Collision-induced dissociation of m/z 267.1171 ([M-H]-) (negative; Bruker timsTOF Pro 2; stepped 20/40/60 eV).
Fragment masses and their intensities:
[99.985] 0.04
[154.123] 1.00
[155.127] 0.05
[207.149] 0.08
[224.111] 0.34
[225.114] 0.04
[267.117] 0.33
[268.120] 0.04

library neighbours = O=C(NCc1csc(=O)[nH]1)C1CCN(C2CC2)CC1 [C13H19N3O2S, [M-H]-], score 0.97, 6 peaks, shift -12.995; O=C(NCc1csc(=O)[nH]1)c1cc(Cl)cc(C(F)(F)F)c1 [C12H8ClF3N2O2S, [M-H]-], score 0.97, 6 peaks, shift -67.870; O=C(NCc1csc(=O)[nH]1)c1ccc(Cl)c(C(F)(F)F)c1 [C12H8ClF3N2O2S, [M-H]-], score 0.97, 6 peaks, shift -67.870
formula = C13H20N2O2S
precursor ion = C13H19N2O2S-
fragments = 154.123 C9H16NO-, 99.985 C3H2NOS-
smiles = CC(C)(C)C1CC(C(=O)NCc2csc(=O)[nH]2)C1
